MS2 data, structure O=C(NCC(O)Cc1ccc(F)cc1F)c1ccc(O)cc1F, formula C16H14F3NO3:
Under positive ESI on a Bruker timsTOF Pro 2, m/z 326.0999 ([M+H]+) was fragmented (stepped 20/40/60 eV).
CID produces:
[(83.0301, 0.10),(111.0247, 0.06),(127.0360, 0.21),(133.0454, 0.03),(139.0197, 1.00),(153.0517, 0.06),(170.0784, 0.13),(188.0889, 0.13),(308.0899, 0.15) (C16H13F3NO2+),(326.1008, 0.05) (C16H15F3NO3+)]
